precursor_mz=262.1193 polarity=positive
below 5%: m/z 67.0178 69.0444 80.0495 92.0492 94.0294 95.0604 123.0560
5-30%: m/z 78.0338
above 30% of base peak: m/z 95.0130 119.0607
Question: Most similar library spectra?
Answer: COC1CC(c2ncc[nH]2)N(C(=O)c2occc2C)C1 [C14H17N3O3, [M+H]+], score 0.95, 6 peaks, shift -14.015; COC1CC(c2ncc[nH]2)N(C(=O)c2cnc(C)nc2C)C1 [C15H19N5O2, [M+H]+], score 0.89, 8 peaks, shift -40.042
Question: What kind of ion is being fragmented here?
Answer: [M+H]+
Question: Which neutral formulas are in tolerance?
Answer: C13H15N3O3 (+2.6 ppm), C8H16ClN7O (+5.9 ppm), C11H12FN7 (-6.9 ppm); 15 CHNOPSFCl formulas within 10 ppm
Question: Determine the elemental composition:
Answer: C13H15N3O3
Question: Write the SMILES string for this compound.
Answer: C1C(OC)CC(c2ncc[nH]2)N1C(=O)c1ccoc1
Question: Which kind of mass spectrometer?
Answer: Bruker timsTOF Pro 2
Question: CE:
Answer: 60 eV
Question: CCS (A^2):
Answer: 156.6
